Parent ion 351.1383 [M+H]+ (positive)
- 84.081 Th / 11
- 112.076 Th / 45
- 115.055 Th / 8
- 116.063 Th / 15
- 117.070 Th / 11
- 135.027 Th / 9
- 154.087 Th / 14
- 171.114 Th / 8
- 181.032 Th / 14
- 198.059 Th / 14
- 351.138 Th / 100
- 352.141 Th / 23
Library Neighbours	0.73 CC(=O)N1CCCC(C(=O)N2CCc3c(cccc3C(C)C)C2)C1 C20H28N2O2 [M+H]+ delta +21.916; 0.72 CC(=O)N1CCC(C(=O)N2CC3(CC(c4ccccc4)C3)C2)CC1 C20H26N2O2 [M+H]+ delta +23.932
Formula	C17H22N2O4S
Fragments	198.059 C9H12NO2S+; 181.032 C9H9O2S+; 154.087 C8H12NO2+; 135.027 C8H7S+; 117.070 C9H9+; 116.063 C9H8+; 112.076 C6H10NO+; 84.081 C5H10N+
Smiles	O=C1CCCCC(CC(=O)NC2CCS(=O)(=O)c3ccccc32)N1
Instrument	Bruker timsTOF Pro 2
Collision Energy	20/40/60 eV combined
Ccs	173.8
